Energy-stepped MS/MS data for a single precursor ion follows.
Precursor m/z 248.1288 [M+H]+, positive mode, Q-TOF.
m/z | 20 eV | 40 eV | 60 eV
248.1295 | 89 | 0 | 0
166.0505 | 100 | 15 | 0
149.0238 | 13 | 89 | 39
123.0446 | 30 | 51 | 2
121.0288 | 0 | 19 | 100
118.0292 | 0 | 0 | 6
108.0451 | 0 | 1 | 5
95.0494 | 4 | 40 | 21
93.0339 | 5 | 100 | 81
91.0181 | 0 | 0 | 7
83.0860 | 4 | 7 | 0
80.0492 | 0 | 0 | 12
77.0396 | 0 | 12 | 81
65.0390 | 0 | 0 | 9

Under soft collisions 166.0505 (C8H8NO3+) leads; under hard collisions 121.0288 (C7H5O2+) leads.
So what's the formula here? C14H17NO3. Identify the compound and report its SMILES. CC1CCCC1NC(=O)c1ccc2c(c1)OCO2.
